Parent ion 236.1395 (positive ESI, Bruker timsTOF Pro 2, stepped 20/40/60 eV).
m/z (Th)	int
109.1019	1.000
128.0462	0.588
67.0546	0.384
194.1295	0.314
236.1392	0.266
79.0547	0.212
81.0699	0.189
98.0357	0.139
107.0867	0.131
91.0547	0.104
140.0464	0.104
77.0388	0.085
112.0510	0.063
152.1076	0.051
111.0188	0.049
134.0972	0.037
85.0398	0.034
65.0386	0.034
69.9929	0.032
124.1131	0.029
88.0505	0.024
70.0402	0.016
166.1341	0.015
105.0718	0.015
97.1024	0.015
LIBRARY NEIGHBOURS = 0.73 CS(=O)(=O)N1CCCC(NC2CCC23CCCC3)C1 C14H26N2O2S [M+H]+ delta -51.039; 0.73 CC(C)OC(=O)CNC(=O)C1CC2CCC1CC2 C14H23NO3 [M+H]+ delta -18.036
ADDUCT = [M+H-CH3OH]+
CANDIDATE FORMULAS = C13H21N3O3 (+0.5 ppm), C13H21F4N (-9.6 ppm), C11H20F3N3O (+9.7 ppm); 11 CHNOPSFCl formulas within 10 ppm
FORMULA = C13H21N3O3
SMILES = COC1(CNC(=O)c2noc(C)n2)CCCCCC1
